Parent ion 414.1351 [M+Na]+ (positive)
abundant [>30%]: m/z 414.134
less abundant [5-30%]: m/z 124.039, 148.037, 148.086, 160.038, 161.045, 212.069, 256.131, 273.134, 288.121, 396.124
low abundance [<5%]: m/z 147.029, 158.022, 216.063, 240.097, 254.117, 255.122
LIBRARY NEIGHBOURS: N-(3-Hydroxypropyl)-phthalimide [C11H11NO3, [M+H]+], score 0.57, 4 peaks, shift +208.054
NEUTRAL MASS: 391.1453
FORMULA: C20H25NO5S
FRAGMENTS: 396.124 C20H23NNaO4S+; 256.131 C14H19NNaO2+; 160.038 C7H7NNaO2+; 148.037 C6H7NNaO2+; 124.039 C6H6NO2+
NEUTRAL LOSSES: H2O (water) to 396.124
GROUPS: amide; sulfone; alcohol; benzene ring; furan
SMILES: S(=O)(=O)(Cc1ccoc1C(=O)NCC1(O)CCCCCC1)c1ccccc1
INSTRUMENT: Bruker timsTOF Pro 2
COLLISION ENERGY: 40 eV
CCS: 196.4
